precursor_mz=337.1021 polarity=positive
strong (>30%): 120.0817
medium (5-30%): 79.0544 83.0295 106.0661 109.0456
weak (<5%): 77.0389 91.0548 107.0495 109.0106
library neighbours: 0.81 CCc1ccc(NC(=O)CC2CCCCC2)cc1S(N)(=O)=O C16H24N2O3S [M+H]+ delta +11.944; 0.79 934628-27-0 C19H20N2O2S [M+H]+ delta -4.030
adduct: [M+H]+
formula: C16H17FN2O3S
precursor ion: C16H18FN2O3S+
diagnostic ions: 109.0456 = fluorobenzyl, 77.0389 = phenyl
smiles: CNC(=O)C(NS(=O)(=O)c1cc(F)ccc1C)c1ccccc1
instrument: Bruker timsTOF Pro 2
collision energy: 60 eV
ccs: 172.0
